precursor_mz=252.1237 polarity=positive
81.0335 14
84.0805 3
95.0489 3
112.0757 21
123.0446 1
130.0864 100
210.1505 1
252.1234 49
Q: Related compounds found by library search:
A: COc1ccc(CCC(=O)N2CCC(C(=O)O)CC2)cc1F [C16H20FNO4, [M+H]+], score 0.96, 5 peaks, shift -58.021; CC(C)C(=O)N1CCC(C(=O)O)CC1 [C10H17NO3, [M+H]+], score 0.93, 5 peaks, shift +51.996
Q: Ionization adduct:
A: [M+H]+
Q: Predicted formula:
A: C13H17NO4
Q: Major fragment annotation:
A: 130.0864 C6H12NO2+; 112.0757 C6H10NO+; 81.0335 C5H5O+
Q: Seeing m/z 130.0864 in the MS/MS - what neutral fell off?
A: C7H6O2
Q: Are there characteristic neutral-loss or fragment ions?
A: 84.0805 = tetrahydropyridinium (piperidine type)
Q: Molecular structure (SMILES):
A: C1CN(C(=O)CCc2ccco2)CCC1C(=O)O
Q: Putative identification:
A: 1-[3-(furan-2-yl)propanoyl]piperidine-4-carboxylic acid
Q: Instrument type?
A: Bruker timsTOF Pro 2
Q: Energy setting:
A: 20 eV
Q: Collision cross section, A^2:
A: 155.3
